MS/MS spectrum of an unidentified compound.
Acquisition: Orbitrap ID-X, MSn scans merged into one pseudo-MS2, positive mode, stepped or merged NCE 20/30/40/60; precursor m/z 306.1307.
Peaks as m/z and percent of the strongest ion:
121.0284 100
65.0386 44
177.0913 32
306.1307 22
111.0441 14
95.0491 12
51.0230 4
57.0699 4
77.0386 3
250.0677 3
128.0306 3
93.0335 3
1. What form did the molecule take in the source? [M+H]+
2. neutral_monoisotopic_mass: 305.1227
3. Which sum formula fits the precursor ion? C17H18F2NO2+
4. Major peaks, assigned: 250.0677 C13H10F2NO2+; 177.0913 C11H13O2+; 128.0306 C6H4F2N+; 121.0284 C7H5O2+; 95.0491 C6H7O+; 77.0386 C6H5+; 65.0386 C5H5+; 57.0699 C4H9+
5. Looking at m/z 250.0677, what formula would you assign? C13H10F2NO2+
6. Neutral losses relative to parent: C4H8 (butene) to 250.0677
7. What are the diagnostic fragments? 77.0386 = phenyl; 57.0699 = butyl cation
8. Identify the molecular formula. C17H17F2NO2
9. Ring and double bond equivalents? 9
10. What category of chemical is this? Benzene and substituted derivatives / Anilides
11. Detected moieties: amide; benzene ring; aryl fluoride
12. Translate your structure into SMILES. c1cc(OCCCC)ccc1C(=O)Nc1ccc(F)cc1F
